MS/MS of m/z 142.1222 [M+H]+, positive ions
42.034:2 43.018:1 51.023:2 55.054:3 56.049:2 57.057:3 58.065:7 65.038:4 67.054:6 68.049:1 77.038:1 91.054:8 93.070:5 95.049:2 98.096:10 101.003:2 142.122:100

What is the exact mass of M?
141.1154
Candidate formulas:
C8H15NO (-3.1 ppm)
Write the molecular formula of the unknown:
C8H15NO
Fragment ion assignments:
98.096 C6H12N+, 93.070 C7H9+, 91.054 C7H7+, 67.054 C5H7+, 65.038 C5H5+, 58.065 C3H8N+, 57.057 C3H7N+
Compound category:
Alkaloids and derivatives > Tropane alkaloids
Compound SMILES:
CN1C2CCC1CC(O)C2
Which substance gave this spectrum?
Tropine
Source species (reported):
Duboisia myoporoides, Datura inoxia, Hyoscyamus albus, Datura stramonium, among others
Which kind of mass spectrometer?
Orbitrap ID-X, MSn scans merged into one pseudo-MS2
Collision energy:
stepped or merged NCE 20/40/60
